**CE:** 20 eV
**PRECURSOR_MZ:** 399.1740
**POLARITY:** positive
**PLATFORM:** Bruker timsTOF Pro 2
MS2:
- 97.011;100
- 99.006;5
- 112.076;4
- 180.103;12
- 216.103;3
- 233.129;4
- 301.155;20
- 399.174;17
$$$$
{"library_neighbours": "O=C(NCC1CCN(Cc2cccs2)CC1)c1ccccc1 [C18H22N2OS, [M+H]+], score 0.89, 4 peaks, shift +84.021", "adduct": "[M+H]+", "candidate_formulas": "C22H26N2O3S (+0.8 ppm), C17H29F3N2OS2 (-1.5 ppm), C11H23FN8O7 (-1.6 ppm); 116 CHNOPSFCl formulas within 10 ppm", "formula": "C22H26N2O3S", "rdbe": "11", "groups": "amide, methoxy, benzene ring, piperidine, thiophene", "smiles": "COc1ccc(N(Cc2cccs2)C(=O)C2CCN(C(=O)C3CC3)CC2)cc1"}
